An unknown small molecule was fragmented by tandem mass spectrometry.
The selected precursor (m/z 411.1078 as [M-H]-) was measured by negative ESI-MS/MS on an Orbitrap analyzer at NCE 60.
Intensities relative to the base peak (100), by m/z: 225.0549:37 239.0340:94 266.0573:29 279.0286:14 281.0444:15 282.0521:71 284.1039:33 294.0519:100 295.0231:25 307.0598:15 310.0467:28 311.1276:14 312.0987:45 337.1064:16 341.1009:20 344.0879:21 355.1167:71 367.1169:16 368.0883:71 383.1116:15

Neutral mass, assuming [M-H]-: 411.1078 + 1.0073 = 412.1151 Da.
Only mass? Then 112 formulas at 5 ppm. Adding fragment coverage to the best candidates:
C16H21FN6O2S2 -0.2 ppm, 96%
C14H23F2N4O4PS +1.2 ppm, 95%
C23H21FO4S +1.5 ppm, 98%
C11H24F3N4O5PS -1.5 ppm, 94%
C22H20O8 -1.8 ppm, 100%
Fragment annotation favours C22H20O8, with a -1.8 ppm error and RDBE of 13.
Proposed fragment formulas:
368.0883 C20H16O7-, loss of C2H3O
355.1167 C20H19O6-, loss of C2O2
312.0987 C18H16O5-, loss of C4H3O3
294.0519 C17H10O5-, loss of C5H9O3
284.1039 C17H16O4-, loss of C5H3O4
282.0521 C16H10O5-, loss of C6H9O3
266.0573 C16H10O4-, loss of C6H9O4
239.0340 C14H7O4-, loss of C8H12O4
225.0549 C14H9O3-, loss of C8H10O5
Structural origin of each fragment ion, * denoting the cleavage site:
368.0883 *C1Oc2cc3oc4c(CCC(C)(C)O)ccc(O)c4c(=O)c3c(O)c2C1(*)O
312.0987 *c1cc2oc3c(CCC(C)(C)O)ccc(O)c3c(=O)c2c(O)c1*
Top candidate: Austocystin D, C22H20O8, SMILES CC(C)(O)CCc1ccc(O)c2c(=O)c3c(O)c4c(cc3oc12)OC1OC=CC41O
Origin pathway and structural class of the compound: Polyketides / Xanthones / Methyl xanthones
